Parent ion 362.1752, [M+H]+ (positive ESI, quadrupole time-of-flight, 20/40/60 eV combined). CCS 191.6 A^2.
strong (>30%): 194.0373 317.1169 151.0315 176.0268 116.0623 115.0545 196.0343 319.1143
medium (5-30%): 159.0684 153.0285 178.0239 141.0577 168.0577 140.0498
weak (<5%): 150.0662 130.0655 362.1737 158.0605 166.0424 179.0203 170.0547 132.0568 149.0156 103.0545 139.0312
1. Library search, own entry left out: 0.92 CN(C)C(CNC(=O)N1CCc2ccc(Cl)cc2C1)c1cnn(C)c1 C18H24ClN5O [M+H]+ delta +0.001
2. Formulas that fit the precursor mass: C18H24ClN5O (+2.7 ppm), C18H23F4NO2 (+4.0 ppm), C13H24FN7O2S (-4.7 ppm); 61 CHNOPSFCl formulas within 10 ppm
3. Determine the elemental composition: C18H24ClN5O
4. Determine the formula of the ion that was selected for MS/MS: C18H25ClN5O+
5. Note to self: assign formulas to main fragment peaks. 317.1169 C16H18ClN4O+; 194.0373 C10H9ClNO+; 176.0268 C10H7ClN+; 168.0577 C9H11ClN+; 151.0315 C9H8Cl+; 141.0577 C10H7N+; 116.0623 C9H8+; 115.0545 C9H7+
6. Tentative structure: C1CN(C(=O)NCC(c2cnn(C)c2)N(C)C)Cc2cccc(Cl)c21
7. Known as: 5-chloro-N-[2-(dimethylamino)-2-(1-methyl-1H-pyrazol-4-yl)ethyl]-1,2,3,4-tetrahydroisoquinoline-2-carboxamide
